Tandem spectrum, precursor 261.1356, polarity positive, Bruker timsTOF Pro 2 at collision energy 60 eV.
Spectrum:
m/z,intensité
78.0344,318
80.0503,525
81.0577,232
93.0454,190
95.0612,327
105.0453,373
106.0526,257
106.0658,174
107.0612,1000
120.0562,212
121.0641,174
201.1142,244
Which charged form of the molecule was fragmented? [M+H]+
Formula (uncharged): C13H16N4O2
Tentative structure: C1c2nnc(-c3cccn3C)n2CCC1C(=O)OC
Name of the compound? methyl 3-(1-methyl-1H-pyrrol-2-yl)-5H,6H,7H,8H-[1,2,4]triazolo[4,3-a]pyridine-7-carboxylate
